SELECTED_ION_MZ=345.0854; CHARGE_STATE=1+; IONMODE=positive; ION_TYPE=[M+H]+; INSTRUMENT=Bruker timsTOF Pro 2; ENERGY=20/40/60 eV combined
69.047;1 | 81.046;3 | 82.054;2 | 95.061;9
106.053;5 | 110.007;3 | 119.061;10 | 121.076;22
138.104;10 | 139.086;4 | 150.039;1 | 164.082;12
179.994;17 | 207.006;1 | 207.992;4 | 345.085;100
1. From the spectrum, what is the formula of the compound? C16H16N4OS2
2. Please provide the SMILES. O=C(Cc1csc(-c2ccsc2)n1)NC1CCc2nccn2C1
